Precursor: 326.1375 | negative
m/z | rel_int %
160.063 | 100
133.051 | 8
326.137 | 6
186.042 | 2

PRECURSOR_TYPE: [M-H]-. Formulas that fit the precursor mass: C17H20F3NO2 (+0.5 ppm), C15H17N7O2 (+1.2 ppm), C13H30NO2PS2 (-2.4 ppm); 42 CHNOPSFCl formulas within 10 ppm. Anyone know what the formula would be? C15H17N7O2. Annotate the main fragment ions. 160.063 C7H6N5-, 133.051 C6H5N4-. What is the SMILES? Cc1noc(C)c1C(C)NC(=O)Nc1cnn(-c2ncccn2)c1. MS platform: Bruker timsTOF Pro 2. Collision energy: 20 eV. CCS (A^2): 186.0.
